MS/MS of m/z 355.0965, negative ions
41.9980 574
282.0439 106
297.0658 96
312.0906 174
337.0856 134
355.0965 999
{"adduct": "[M-H]-", "neutral_mass": "356.1040", "formula": "C18H17ClN4O2", "precursor_ion": "C18H16ClN4O2-", "diagnostic_ions": "41.9980 = cyanate", "groups": "amide, methoxy, benzene ring, pyridine, aryl chloride", "smiles": "COc1cc2c(NC(C)c3ccccn3)c(C(N)=O)cnc2cc1Cl", "name": "(R)-7-chloro-6-methoxy-4-((1-(pyridin-2-yl)ethyl)amino)quinoline-3-carboxamide", "instrument": "Orbitrap ID-X", "collision_energy": "NCE 20/30/60 merged"}
